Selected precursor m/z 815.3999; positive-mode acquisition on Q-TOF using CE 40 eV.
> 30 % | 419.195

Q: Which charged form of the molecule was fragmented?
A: [2M+Na]+
Q: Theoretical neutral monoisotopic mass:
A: 396.2049
Q: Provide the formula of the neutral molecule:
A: C23H28N2O4
Q: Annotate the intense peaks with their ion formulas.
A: 419.195 C23H28N2NaO4+
Q: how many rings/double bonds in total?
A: 11
